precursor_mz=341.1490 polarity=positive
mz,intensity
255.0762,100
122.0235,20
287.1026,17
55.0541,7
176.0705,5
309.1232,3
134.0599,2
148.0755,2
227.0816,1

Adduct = [M+H]+
Formula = C19H20N2O4
Smiles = c1c(C(=O)N(C)c2ccccc2C(=O)OC)ccnc1OCC1CC1
Instrument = Orbitrap ID-X
Collision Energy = NCE 30%
